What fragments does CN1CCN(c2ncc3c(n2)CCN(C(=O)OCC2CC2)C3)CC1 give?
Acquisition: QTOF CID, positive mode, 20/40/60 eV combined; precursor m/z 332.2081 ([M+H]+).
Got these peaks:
80.0500:3[C5H6N+] 84.0812:2[C5H10N+] 121.0764:6[C7H9N2+] 148.0872:100[C8H10N3+] 150.1025:5[C8H12N3+] 160.0873:3[C9H10N3+] 162.1020:2[C9H12N3+] 174.1026:8[C10H12N3+] 175.1007:4 177.1138:46[C9H13N4+] 202.1343:4[C12H16N3+] 203.0930:4[C10H11N4O+] 203.1303:3[C11H15N4+] 205.1445:4[C11H17N4+] 221.1036:38[C10H13N4O2+] 275.1506:55[C14H19N4O2+] 278.1613:3[C13H20N5O2+] 332.2088:99[C17H26N5O2+]
Collision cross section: 193.2
